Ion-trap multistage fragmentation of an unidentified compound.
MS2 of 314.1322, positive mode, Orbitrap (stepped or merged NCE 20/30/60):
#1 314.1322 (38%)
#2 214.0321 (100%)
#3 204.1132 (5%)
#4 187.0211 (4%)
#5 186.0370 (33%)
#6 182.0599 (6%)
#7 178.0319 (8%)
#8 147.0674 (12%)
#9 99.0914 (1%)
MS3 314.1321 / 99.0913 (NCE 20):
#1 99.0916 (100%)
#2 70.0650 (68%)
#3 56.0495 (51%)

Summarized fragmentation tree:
C17H20N3OS+, minus C12H9NOS gives C5H11N2+
Question: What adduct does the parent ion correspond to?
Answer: [M+H]+
Question: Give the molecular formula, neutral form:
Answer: C17H19N3OS
Question: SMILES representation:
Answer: CN1CCN(C(=O)c2cccnc2Sc2ccccc2)CC1
Question: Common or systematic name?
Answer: 1-methyl-4-{[2-(phenylsulfanyl)-3-pyridinyl]carbonyl}piperazine
